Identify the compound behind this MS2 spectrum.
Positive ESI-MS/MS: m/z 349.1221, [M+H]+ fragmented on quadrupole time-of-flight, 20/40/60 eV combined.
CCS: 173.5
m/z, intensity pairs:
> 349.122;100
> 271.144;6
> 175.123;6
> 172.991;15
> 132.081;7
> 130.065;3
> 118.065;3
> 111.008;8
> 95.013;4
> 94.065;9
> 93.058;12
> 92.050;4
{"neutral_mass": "348.1144", "precursor_ion": "C17H21N2O4S+", "fragments": "172.991 C6H5O4S+; 94.065 C6H8N+; 93.058 C6H7N+", "formula": "C17H20N2O4S", "rdbe": "9", "groups": "amide, sulfone, pyridine, piperidine, furan", "smiles": "CS(=O)(=O)c1ccc(C(=O)N2CCC(Cc3cccnc3)CC2)o1", "name": "3-{[1-(5-methanesulfonylfuran-2-carbonyl)piperidin-4-yl]methyl}pyridine"}
